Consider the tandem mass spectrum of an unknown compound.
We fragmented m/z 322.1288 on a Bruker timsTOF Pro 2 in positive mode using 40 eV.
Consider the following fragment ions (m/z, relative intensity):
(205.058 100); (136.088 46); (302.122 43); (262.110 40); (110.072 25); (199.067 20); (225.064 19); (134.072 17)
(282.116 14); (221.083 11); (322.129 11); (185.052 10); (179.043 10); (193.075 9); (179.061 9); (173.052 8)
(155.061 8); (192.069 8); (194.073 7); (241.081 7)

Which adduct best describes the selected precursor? [M+H]+
Neutral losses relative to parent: FH (hydrogen fluoride) to 302.122
Elemental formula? C15H14F3N5
Substance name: 3-({2-methyl-5H,6H,7H,8H-[1,2,4]triazolo[1,5-a]pyridin-6-yl}amino)-4-(trifluoromethyl)benzonitrile
Structure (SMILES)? Cc1nc2n(n1)CC(Nc1cc(C#N)ccc1C(F)(F)F)CC2
